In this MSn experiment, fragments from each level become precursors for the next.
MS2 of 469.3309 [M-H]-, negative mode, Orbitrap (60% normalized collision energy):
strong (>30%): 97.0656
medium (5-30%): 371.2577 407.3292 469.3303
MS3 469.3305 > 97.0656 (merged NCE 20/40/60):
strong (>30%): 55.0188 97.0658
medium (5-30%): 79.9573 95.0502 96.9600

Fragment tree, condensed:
C30H45O4- -(C24H36O3)-> C6H9O-
Which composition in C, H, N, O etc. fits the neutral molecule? C30H46O4. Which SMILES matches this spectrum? CC(=CCCC(CO)C1CCC2(C)C3=C(CCC12C)C1(C)CCC(=O)C(C)(C)C1CC3)C(=O)O.
